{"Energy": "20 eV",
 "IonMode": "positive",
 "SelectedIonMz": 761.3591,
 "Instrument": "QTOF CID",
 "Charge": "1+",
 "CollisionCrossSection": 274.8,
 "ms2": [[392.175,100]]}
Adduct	[2M+Na]+
Formula	C21H24FN3O2
Rdbe	11
